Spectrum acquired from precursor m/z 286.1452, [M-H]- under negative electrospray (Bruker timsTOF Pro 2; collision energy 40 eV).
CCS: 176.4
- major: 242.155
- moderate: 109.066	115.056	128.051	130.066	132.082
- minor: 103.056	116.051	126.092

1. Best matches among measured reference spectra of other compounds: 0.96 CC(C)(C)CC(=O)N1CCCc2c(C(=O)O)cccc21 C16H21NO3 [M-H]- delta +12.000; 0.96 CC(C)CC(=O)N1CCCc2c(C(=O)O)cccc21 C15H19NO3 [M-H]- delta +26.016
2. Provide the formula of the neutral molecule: C17H21NO3
3. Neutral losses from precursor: CO2 (carbon dioxide) to 242.155
4. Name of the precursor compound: 1-(2-cyclopentylacetyl)-1,2,3,4-tetrahydroquinoline-5-carboxylic acid
5. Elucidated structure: O=C(O)c1cccc2c1CCCN2C(=O)CC1CCCC1
